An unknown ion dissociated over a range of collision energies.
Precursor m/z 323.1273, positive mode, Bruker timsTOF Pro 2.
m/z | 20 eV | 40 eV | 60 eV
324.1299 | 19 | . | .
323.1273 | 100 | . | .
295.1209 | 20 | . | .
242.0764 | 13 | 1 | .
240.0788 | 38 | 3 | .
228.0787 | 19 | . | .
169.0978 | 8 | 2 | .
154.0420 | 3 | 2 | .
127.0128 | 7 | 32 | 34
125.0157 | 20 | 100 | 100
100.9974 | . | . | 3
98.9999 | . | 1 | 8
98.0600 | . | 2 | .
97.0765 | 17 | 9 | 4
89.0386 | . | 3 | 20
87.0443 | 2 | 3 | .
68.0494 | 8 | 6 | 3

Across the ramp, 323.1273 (C15H20ClN4O2+) is the base peak at the low end and 125.0157 (C7H6Cl+) at the high end.
{"adduct": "[M+H]+", "fragments": "240.0788 C12H15ClNO2+; 228.0787 C11H15ClNO2+; 125.0157 C7H6Cl+; 89.0386 C7H5+", "formula": "C15H19ClN4O2", "smiles": "Cn1cc(CN(CCCC(=O)O)Cc2ccccc2Cl)nn1"}
